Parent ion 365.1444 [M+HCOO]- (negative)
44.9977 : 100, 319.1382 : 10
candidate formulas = C13H19F3N4O2 (+0.6 ppm), C18H22ClFN2 (+2.0 ppm), C11H24N6OS2 (+2.8 ppm), C9H21N8O3P (-3.8 ppm), C10H21ClN8O2 (-4.4 ppm); 18 CHNOPSFCl formulas within 5 ppm
formula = C13H19F3N4O2
smiles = CC1(C)CC(NC(=O)Nc2ccn(CC(F)(F)F)n2)CCO1
instrument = Orbitrap ID-X
collision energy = 15% (normalized)
